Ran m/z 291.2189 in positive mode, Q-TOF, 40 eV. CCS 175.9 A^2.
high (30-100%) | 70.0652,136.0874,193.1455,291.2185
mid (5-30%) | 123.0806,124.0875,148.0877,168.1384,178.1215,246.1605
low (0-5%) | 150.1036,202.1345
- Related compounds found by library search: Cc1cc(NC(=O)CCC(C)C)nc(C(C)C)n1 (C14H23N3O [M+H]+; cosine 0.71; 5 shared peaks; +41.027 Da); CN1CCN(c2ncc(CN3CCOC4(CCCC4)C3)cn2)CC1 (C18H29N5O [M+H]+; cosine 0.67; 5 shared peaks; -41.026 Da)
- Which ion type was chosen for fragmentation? [M+H]+
- Possible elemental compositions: C15H31ClN2O (-3.0 ppm), C16H26N4O (+3.3 ppm), C15H30O5 (+7.9 ppm), C9H23FN10 (+8.6 ppm); 8 CHNOPSFCl formulas within 10 ppm
- Proposed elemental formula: C16H26N4O
- Identify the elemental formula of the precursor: C16H27N4O+
- Fragment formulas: 193.1455 C10H17N4+; 136.0874 C7H10N3+; 70.0652 C4H8N+
- Elucidated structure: Cc1cc(N2CC(N(C)C)C3(CCOCC3)C2)nc(C)n1
